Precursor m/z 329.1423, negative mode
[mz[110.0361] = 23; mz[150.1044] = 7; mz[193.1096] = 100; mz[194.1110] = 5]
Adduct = [M-H]-
Formula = C17H19FN4O2
Rdbe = 10
Smiles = C1CCC(c2[nH]ncc2C(N)=O)N(C(=O)Cc2ccccc2F)C1
Instrument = Bruker timsTOF Pro 2
Collision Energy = 40 eV
Ccs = 188.3
